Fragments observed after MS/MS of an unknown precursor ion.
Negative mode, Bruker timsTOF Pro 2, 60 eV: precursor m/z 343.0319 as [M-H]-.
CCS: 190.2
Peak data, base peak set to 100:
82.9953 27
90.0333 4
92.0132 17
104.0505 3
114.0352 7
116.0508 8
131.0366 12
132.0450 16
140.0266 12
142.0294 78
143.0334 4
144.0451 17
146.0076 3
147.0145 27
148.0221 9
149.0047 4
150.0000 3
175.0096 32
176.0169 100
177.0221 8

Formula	C17H13ClN2O2S
Smiles	Cc1cc(Cl)ccc1NC(=O)c1ccc(-c2cccs2)[nH]c1=O
